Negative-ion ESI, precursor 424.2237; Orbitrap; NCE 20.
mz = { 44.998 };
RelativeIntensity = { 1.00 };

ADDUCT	[M+HCOO]-
FORMULA	C23H29N3O2
SMILES	CC(C)C(=O)NCC1CCCN(C(=O)c2c3c(nc4ccccc24)CCC3)C1
